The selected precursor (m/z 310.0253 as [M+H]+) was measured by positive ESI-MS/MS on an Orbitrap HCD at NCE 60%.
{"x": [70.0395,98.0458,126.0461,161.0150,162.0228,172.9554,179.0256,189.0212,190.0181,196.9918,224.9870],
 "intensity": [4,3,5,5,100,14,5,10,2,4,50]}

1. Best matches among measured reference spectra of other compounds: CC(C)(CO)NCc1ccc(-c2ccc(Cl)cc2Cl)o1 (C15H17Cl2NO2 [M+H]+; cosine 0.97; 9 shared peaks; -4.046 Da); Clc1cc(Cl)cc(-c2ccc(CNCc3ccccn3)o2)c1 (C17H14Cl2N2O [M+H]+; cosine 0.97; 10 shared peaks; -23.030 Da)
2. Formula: C12H9Cl2N5O
3. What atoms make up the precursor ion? C12H10Cl2N5O+
4. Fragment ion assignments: 224.9870 C11H7Cl2O+; 196.9918 C10H7Cl2+; 179.0256 C10H8ClO+; 162.0228 C10H7Cl+; 161.0150 C10H6Cl+
5. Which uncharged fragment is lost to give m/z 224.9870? CH3N5
6. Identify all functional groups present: benzene ring; furan; aryl chloride
7. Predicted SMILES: Clc1ccc(Cl)c(-c2ccc(CNc3nn[nH]n3)o2)c1
